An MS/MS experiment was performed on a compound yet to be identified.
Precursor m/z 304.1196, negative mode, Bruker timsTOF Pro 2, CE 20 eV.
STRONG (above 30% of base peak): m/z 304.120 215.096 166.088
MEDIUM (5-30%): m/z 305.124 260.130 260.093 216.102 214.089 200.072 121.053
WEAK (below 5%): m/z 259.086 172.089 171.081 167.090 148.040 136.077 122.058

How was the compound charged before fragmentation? [M-H]-. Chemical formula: C16H19NO5. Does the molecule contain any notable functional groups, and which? carboxylic acid, amide, alcohol, benzene ring. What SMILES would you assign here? Cc1cc(NC(=O)C23CC(C(=O)O)(C2)C3)ccc1OCCO.
